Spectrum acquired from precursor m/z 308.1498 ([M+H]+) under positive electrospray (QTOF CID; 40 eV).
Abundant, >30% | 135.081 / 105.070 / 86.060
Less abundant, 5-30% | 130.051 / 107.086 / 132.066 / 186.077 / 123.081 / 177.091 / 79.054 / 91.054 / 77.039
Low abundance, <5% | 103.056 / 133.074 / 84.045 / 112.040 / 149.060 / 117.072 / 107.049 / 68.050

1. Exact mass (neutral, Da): 307.1420
2. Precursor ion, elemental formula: C16H22NO5+
3. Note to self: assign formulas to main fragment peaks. 186.077 C8H12NO4+, 135.081 C9H11O+, 132.066 C5H10NO3+, 130.051 C5H8NO3+, 123.081 C8H11O+, 107.086 C8H11+, 105.070 C8H9+, 86.060 C4H8NO+
4. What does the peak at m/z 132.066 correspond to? C5H10NO3+
5. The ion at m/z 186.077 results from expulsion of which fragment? C8H10O
6. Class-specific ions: 77.039 = phenyl
7. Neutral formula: C16H21NO5
8. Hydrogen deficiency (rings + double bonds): 7
9. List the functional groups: carboxylic acid, amide, benzene ring, morpholine
10. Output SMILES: Cc1ccc(OCCC(=O)N2CCOCC2C(=O)O)cc1C
